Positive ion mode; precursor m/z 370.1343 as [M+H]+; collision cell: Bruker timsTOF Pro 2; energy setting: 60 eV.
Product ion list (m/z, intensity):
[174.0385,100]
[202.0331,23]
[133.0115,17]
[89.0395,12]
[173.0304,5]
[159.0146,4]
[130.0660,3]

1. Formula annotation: C18H19N5O2S
2. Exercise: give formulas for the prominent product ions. 202.0331 C11H8NOS+; 174.0385 C10H8NS+; 173.0304 C10H7NS+; 159.0146 C9H5NS+; 89.0395 C7H5+
3. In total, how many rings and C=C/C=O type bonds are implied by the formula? 12
4. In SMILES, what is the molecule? C1CCC(c2nc(=O)[nH][nH]2)N(C(=O)c2ccc(-c3csc(C)n3)cc2)C1
